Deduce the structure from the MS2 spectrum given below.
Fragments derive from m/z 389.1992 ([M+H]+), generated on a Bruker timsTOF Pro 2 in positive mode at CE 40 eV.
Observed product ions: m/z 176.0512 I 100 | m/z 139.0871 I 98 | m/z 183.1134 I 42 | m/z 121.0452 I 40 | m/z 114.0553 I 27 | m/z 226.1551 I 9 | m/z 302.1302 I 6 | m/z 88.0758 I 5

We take [M+H]+, so the intact neutral weighs 389.1992 - 1.0073 = 388.1919 Da.
Elemental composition C20H25FN4O3 (+2.2 ppm, RDBE 10), picked from 88 formulas within 10 ppm.
Peak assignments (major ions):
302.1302 C16H17FN3O2+, loss of morpholine (C4H9NO)
226.1551 C11H20N3O2+, loss of C9H6FNO
176.0512 C10H7FNO+, loss of C10H19N3O2
139.0871 C7H11N2O+, loss of C13H15FN2O2
114.0553 C5H8NO2+, loss of C15H18FN3O
88.0758 C4H10NO+, loss of C16H16FN3O2
What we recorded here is N-(1-{[5-(3-fluorophenyl)-1,3-oxazol-2-yl]methyl}piperidin-4-yl)morpholine-4-carboxamide, with formula C20H25FN4O3 and SMILES O=C(NC1CCN(Cc2ncc(-c3cccc(F)c3)o2)CC1)N1CCOCC1.
